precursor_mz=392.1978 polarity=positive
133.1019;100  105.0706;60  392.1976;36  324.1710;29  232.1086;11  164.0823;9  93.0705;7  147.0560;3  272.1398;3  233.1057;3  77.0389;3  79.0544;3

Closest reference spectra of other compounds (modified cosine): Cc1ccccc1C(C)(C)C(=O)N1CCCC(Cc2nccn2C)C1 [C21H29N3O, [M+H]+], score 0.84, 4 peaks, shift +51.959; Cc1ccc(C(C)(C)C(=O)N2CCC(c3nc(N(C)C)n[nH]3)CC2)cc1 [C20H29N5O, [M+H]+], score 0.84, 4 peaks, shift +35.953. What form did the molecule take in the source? [M+H]+. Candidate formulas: C17H31Cl2N5O (-0.1 ppm), C22H30ClNO3 (-2.3 ppm), C23H25N3O3 (+2.4 ppm), C17H30ClN3O5 (+8.0 ppm), C16H30N3O6P (+8.4 ppm); 78 CHNOPSFCl formulas within 10 ppm. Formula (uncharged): C23H25N3O3. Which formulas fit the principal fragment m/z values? 324.1710 C19H22N3O2+, 232.1086 C12H14N3O2+, 164.0823 C8H10N3O+, 133.1019 C10H13+, 93.0705 C7H9+. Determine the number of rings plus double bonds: 13. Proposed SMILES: Cc1ccc(C(C)(C)C(=O)Nc2ccc(OCc3noc(C4CC4)n3)cc2)cc1. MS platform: Bruker timsTOF Pro 2. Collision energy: stepped 20/40/60 eV. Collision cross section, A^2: 208.4.
